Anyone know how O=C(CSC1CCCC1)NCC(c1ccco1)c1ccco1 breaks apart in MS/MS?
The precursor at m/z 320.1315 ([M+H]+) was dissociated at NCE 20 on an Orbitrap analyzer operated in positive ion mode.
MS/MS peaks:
mz,intensity
161.060,100
92.016,50
160.079,25
110.060,7
93.033,7
184.043,7
252.106,6
